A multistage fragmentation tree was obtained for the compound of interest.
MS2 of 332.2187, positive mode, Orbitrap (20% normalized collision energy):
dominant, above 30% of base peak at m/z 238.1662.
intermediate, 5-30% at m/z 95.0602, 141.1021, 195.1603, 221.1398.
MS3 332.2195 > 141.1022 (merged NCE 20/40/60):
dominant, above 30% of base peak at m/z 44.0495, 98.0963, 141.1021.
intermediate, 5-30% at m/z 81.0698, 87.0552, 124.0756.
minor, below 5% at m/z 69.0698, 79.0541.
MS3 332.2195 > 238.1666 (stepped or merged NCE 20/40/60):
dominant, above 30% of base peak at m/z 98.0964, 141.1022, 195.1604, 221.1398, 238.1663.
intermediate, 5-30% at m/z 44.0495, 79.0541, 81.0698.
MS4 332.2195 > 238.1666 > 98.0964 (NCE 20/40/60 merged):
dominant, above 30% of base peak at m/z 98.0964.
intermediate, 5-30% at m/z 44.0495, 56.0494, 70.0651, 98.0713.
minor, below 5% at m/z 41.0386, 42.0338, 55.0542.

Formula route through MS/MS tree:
C16H26N7O+ -(C9H13N5)-> C7H13N2O+
C16H26N7O+ -(C5H6N2)-> C11H20N5O+ -(C5H8N4O)-> C6H12N+
1. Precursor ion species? [M+H]+
2. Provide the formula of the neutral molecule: C16H25N7O
3. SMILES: n1cc(C(C)NC(=O)N2CCCC(Cn3nc(C)nc3C)C2)c[nH]1
